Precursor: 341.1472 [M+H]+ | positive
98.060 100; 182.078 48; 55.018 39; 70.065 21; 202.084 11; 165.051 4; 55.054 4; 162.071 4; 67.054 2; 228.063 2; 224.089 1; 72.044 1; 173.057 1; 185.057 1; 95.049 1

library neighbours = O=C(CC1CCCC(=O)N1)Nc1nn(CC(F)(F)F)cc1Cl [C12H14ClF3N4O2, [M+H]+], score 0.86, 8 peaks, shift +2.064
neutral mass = 340.1399
candidate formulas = C17H19F3N2O2 (+0.2 ppm), C14H23ClF6 (+2.0 ppm), C14H29ClN2OS2 (-3.1 ppm), C13H26FN2O3PS (+4.0 ppm); 33 CHNOPSFCl formulas within 5 ppm
formula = C17H19F3N2O2
fragments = 202.084 C10H11F3N+, 182.078 C10H10F2N+, 98.060 C5H8NO+, 70.065 C4H8N+, 55.018 C3H3O+
smiles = O=C1CCCC(CC(=O)N2CCc3cccc(C(F)(F)F)c3C2)N1
instrument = Orbitrap ID-X
collision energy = NCE 60%
